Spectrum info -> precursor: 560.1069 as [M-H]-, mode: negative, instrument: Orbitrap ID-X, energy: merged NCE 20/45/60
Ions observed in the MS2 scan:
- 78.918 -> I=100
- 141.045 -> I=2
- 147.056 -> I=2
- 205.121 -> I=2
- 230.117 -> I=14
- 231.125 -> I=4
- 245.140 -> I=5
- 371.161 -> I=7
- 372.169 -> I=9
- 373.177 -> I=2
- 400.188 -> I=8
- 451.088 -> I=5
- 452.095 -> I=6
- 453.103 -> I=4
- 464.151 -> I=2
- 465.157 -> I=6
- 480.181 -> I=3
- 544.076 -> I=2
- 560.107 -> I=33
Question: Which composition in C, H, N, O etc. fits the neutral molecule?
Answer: C23H28BrN7O3S
Question: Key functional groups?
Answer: methoxy, tertiary amine, aniline nitrogen, sulfonamide, benzene ring, piperazine, pyrimidine
Question: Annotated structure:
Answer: CNS(=O)(=O)c1ccccc1Nc1nc(Nc2ccc(N3CCN(C)CC3)cc2OC)ncc1Br
Question: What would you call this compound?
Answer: ALK inhibitor 1
